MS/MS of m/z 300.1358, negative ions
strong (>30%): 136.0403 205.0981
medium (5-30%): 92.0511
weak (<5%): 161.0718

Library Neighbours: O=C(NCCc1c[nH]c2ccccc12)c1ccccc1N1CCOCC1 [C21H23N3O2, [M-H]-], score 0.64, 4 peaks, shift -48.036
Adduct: [M-H]-
Formula: C16H19N3O3
Name: 4-cyano-N-[3-(morpholine-4-carbonyl)phenyl]butanamide
Smiles: N#CCCCC(=O)Nc1cccc(C(=O)N2CCOCC2)c1
Instrument: Bruker timsTOF Pro 2
Collision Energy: 40 eV
Ccs: 175.3
